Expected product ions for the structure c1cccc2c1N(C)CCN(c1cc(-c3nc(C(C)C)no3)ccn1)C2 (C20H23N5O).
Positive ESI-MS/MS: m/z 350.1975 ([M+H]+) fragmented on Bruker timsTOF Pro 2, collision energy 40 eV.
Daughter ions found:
mz[146.097]=100.0 C10H12N+
mz[131.073]=45.8 C9H9N+
mz[189.078]=37.5 C9H9N4O+
mz[163.062]=19.7
mz[134.097]=14.2 C9H12N+
mz[203.093]=11.8 C10H11N4O+
mz[187.062]=8.6 C9H7N4O+
mz[120.068]=7.5 C7H8N2+
mz[121.040]=6.4
mz[105.070]=5.1 C8H9+
mz[130.065]=4.4 C9H8N+
mz[120.081]=4.0 C8H10N+
mz[118.053]=3.5 C7H6N2+
mz[121.088]=2.4 C8H11N+
mz[134.084]=2.2 C8H10N2+
mz[145.040]=2.1
Ion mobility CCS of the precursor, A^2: 189.8
